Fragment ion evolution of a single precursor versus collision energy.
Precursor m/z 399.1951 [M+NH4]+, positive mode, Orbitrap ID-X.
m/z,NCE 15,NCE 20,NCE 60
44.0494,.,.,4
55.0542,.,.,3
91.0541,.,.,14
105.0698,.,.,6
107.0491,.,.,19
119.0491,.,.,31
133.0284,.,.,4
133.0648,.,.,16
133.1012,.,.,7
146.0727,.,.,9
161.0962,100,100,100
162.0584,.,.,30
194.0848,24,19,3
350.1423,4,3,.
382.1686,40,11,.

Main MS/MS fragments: 382.1686 C19H28NO5S+, 194.0848 C7H16NO3S+, 162.0584 C6H12NO2S+, 161.0962 C11H13O+, 133.0648 C9H9O+, 119.0491 C8H7O+, 107.0491 C7H7O+, 91.0541 C7H7+
Which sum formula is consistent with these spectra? C19H27NO5S
Report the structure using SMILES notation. COCCN(C(=O)C1CC(C)(C)Oc2ccccc21)C1CCS(=O)(=O)C1
